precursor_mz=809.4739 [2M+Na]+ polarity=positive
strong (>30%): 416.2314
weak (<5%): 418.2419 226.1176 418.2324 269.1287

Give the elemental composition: C24H31N3O2
Which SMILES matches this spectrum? CCCNc1ccc(CNC(=O)N2CCCC3OC(c4ccccc4)CC32)cc1
Which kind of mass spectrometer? Bruker timsTOF Pro 2
Which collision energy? stepped 20/40/60 eV
CCS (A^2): 281.4
